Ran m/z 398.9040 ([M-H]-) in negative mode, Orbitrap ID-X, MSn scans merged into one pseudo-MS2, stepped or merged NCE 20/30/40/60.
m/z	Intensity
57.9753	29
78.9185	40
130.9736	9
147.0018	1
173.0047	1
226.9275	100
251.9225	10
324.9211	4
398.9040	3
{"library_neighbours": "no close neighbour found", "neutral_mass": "399.9122", "formula": "C12H9BrN4OS3", "fragments": "226.9275 C7H4BrN2S-, 130.9736 C3H3N2S2-, 78.9185 Br-, 57.9753 CNS-", "groups": "amide, thioether, benzene ring, thiazole, aryl bromide", "smiles": "Cc1nnc(SCC(=O)Nc2nc3ccc(Br)cc3s2)s1"}
